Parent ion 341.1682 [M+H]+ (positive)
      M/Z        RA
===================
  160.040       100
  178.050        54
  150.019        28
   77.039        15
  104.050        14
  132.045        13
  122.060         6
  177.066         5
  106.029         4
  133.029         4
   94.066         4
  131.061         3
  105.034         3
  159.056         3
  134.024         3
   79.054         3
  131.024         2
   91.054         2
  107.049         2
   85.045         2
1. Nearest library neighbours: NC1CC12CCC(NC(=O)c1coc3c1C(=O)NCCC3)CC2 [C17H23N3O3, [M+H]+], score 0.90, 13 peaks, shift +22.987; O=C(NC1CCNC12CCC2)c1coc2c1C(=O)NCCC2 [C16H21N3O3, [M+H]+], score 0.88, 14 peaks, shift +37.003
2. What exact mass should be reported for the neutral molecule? 340.1598
3. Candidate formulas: C18H26FO3P (+1.7 ppm), C17H22F2N2O3 (+3.2 ppm), C18H29O2PS (-4.9 ppm), C17H28N2OS2 (-9.9 ppm); 46 CHNOPSFCl formulas within 10 ppm
4. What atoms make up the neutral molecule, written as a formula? C17H22F2N2O3
5. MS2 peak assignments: 178.050 C9H8NO3+; 150.019 C7H4NO3+; 132.045 C8H6NO+; 122.060 C7H8NO+; 77.039 C6H5+
6. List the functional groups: amide; lactam; furan
7. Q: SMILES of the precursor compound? C1(F)(F)CCC(CCNC(=O)c2coc3c2C(=O)NCCC3)CC1
8. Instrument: Bruker timsTOF Pro 2
9. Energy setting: 60 eV
10. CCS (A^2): 183.8
